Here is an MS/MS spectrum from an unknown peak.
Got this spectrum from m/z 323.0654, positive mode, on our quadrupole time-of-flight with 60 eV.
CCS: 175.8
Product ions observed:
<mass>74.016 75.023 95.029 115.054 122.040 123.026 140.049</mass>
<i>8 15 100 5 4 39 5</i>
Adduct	[M+H]+
Neutral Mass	322.0576
Precursor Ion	C18H12FN2OS+
Fragments	95.029 C6H4F+, 75.023 C6H3+, 74.016 C6H2+
Formula	C18H11FN2OS
Smiles	N#Cc1cc(-c2ccccc2)sc1NC(=O)c1ccc(F)cc1
